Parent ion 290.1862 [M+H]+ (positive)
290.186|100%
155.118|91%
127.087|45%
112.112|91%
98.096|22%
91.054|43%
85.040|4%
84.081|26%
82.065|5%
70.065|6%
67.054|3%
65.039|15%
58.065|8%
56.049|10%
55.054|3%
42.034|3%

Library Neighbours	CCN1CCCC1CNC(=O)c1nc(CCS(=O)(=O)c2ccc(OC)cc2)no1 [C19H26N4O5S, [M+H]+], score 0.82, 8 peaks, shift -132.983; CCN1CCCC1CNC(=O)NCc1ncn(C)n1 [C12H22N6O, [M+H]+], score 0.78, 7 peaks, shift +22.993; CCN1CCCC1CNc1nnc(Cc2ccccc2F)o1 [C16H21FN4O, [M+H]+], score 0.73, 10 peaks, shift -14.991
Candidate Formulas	C16H23N3O2 (-0.4 ppm), C11H24ClN7 (+2.6 ppm), C11H23F4N3O (+4.1 ppm), C9H20FN9O (+5.0 ppm); 6 CHNOPSFCl formulas within 5 ppm
Formula	C16H23N3O2
Diagnostic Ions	91.054 = benzyl/tropylium; 70.065 = pyrrolinium (proline/pyrrolidine immonium)
Smiles	CCN1CCCC1CNC(=O)C(=O)NCc1ccccc1
Instrument	Orbitrap ID-X, MSn scans merged into one pseudo-MS2
Collision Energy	stepped or merged NCE 20/40/45/60
